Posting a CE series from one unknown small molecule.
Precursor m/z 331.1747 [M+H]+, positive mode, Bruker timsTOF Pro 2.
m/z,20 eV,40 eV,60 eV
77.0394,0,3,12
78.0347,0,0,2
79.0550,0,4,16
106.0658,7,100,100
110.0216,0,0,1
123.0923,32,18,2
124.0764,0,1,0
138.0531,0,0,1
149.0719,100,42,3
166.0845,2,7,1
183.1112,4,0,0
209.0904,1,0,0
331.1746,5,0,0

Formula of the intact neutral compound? C15H21F3N4O. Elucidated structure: Cc1cccnc1CNC(=O)NC1CCN(CC(F)(F)F)CC1.
